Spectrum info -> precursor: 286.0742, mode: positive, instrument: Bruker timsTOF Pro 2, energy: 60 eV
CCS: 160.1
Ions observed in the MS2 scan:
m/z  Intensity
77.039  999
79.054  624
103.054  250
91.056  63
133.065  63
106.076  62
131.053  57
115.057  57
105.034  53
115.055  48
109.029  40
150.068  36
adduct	[M+H]+
neutral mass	285.0671
fragments	133.065 C9H9O+, 103.054 C8H7+, 91.056 C7H7+, 79.054 C6H7+, 77.039 C6H5+
diagnostic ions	91.056 = benzyl/tropylium; 77.039 = phenyl
formula	C12H15NO5S
rdbe	6
smiles	CC1Cc2cc(S(=O)(=O)N(C)CC(=O)O)ccc2O1
name	2-(N-methyl-2-methyl-2,3-dihydro-1-benzofuran-5-sulfonamido)acetic acid
